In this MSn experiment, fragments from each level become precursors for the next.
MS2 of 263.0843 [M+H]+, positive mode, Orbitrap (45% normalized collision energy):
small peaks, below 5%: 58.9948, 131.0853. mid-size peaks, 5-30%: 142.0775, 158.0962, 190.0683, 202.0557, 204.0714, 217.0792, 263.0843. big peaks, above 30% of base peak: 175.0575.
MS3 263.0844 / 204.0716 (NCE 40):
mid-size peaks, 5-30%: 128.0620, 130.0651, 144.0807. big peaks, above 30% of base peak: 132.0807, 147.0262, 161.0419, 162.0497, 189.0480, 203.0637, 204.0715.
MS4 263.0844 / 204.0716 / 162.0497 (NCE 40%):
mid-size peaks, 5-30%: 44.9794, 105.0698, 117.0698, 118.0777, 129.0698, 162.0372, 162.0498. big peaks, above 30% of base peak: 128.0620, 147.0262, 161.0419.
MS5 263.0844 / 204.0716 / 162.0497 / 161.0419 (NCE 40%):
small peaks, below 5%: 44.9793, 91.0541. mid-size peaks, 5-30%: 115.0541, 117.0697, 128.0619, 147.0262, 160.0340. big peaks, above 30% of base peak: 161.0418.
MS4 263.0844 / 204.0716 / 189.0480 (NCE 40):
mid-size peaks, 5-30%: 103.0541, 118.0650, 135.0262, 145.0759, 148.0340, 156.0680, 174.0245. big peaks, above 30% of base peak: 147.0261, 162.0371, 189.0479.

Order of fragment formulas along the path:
C13H15N2O2S+, minus C2H3O2 gives C11H12N2S+, minus CH2N2 gives C10H10S+, minus H gives C10H9S+
C13H15N2O2S+, minus C2H3O2 gives C11H12N2S+, minus CH3 gives C10H9N2S+
FORMULA: C13H14N2O2S
SMILES: Cc1ccc(-c2nc(N)sc2CC(=O)O)cc1C
